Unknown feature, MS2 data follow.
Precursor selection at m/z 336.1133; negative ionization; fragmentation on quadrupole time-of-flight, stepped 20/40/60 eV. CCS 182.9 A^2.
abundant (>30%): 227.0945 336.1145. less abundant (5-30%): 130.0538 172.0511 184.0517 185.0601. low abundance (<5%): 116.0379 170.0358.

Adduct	[M-H]-
Neutral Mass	337.1209
Precursor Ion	C14H18N5O3S-
Fragments	227.0945 C12H11N4O-; 184.0517 C10H6N3O-; 116.0379 C7H4N2-
Formula	C14H19N5O3S
Rdbe	8
Groups	amide; sulfonamide; benzene ring; piperazine; imidazole
Smiles	CN(C)S(=O)(=O)N1CCN(C(=O)c2ccc3[nH]cnc3c2)CC1
